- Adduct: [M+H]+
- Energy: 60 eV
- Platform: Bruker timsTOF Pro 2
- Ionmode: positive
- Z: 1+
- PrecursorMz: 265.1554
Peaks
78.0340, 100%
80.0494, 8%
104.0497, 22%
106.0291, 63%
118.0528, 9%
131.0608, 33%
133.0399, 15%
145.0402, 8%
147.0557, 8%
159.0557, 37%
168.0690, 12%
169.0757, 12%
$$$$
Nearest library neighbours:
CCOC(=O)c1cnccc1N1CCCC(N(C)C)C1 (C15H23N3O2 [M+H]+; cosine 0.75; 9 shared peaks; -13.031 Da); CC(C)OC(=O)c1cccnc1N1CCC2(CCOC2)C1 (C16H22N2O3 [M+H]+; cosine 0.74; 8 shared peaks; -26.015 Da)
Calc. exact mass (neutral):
264.1474
Candidate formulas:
C14H20N2O3 (+2.8 ppm), C12H25O4P (-3.5 ppm), C8H21N6O2P (+6.7 ppm), C7H17FN8O2 (+8.6 ppm); 13 CHNOPSFCl formulas within 10 ppm
What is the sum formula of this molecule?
C14H20N2O3
Formula, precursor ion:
C14H21N2O3+
Main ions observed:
159.0557 C9H7N2O+, 106.0291 C6H4NO+, 78.0340 C5H4N+
From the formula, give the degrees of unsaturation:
6
SMILES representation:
CCOC1CCCN(c2ncccc2C(=O)OC)C1
